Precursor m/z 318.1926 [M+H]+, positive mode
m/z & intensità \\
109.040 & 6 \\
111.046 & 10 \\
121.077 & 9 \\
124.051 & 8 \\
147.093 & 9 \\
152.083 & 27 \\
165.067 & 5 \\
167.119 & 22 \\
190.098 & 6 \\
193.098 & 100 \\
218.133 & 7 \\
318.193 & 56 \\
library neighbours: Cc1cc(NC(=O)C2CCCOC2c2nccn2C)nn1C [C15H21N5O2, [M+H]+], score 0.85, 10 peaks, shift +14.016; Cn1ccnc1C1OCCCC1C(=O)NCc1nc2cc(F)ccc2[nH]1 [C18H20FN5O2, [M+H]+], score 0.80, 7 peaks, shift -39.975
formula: C16H23N5O2
fragments: 193.098 C10H13N2O2+; 167.119 C9H15N2O+; 152.083 C7H10N3O+; 147.093 C9H11N2+; 111.046 C6H7O2+
smiles: O=C(Nc1cc(CC)nn1C)C1CCCOC1c1nccn1C
instrument: Bruker timsTOF Pro 2
collision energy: 20/40/60 eV combined
ccs: 176.2
